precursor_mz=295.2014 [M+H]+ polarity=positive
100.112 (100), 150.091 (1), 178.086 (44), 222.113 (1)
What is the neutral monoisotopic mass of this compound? 294.1943. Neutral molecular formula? C16H26N2O3. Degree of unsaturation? 5. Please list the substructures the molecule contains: ester; tertiary amine; aniline nitrogen; benzene ring. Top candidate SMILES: CCCOc1cc(N)ccc1C(=O)OCCN(CC)CC. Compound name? Propoxycaine. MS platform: Orbitrap ID-X. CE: 20% (normalized).
